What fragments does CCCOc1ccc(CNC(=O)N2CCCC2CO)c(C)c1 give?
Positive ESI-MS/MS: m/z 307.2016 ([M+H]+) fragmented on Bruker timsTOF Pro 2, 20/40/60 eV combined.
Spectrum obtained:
77.0382:56 84.0807:113 85.0647:21 91.0544:39 102.0916:36 121.0651:550 128.0710:999 157.0972:73 163.1120:135
